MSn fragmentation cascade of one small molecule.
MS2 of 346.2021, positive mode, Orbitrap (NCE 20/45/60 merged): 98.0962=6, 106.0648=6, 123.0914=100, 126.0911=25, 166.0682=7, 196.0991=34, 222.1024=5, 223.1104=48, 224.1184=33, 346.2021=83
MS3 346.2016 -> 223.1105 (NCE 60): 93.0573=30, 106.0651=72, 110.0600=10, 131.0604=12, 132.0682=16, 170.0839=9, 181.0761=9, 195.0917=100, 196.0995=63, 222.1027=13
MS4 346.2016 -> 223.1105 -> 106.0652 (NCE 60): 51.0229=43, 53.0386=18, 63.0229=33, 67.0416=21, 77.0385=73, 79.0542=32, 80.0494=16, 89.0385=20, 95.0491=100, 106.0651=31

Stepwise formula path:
C21H24N5+ -(C7H11N2)-> C14H13N3+ -(C7H5N2)-> C7H8N+
adduct: [M+H]+
formula: C21H23N5
smiles: Cc1cccn2cc(-c3ccc(NC(C)c4cc(C)n(C)n4)cc3)nc12
